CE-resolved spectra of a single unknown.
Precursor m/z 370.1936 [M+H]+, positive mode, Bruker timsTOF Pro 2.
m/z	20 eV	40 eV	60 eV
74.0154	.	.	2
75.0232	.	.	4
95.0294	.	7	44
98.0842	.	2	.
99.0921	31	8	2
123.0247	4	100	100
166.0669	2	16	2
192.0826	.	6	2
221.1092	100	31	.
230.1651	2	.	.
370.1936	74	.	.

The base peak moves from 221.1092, C12H14FN2O+, at the lowest energy to 123.0247, C7H4FO+, at the highest.
FRAGMENTS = 221.1092 C12H14FN2O+, 166.0669 C9H9FNO+, 123.0247 C7H4FO+, 99.0921 C5H11N2+, 95.0294 C6H4F+
FORMULA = C21H24FN3O2
NAME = N-(3,4-dimethylphenyl)-2-[4-(4-fluorobenzoyl)piperazin-1-yl]acetamide
SMILES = Cc1ccc(NC(=O)CN2CCN(C(=O)c3ccc(F)cc3)CC2)cc1C
